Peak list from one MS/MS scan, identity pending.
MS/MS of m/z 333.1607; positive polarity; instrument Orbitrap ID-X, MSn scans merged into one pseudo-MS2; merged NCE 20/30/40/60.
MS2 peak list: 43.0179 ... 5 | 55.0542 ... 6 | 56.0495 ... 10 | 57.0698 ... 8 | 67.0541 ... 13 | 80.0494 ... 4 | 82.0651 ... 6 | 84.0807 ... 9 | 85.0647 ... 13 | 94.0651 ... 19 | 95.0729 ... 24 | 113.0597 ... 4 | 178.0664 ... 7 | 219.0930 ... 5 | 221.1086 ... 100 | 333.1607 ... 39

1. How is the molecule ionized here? [M+H]+
2. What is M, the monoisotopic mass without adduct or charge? 332.1536
3. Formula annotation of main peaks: 221.1086 C12H14FN2O+, 95.0729 C6H9N+, 94.0651 C6H8N+, 85.0647 C5H9O+, 84.0807 C5H10N+, 67.0541 C5H7+, 57.0698 C4H9+, 56.0495 C3H6N+
4. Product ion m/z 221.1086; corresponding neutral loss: C6H8O2
5. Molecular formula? C18H21FN2O3
6. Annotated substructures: amide, benzene ring, piperidine, aryl fluoride
7. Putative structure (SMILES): c1c(F)ccc2c(C3CCN(C(=O)C4CCCOC4)CC3)noc12
